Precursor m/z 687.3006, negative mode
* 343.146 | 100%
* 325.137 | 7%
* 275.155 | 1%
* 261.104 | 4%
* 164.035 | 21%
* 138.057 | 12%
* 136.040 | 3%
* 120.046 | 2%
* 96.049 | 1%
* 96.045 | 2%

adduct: [2M-H]-
formula: C19H21FN2O3
groups: amide; benzene ring; pyridine; aryl fluoride
smiles: Cc1cc(O)cc(=O)n1CC(=O)NCC1(Cc2ccc(F)cc2)CC1
instrument: Bruker timsTOF Pro 2
collision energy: 60 eV
ccs: 254.7
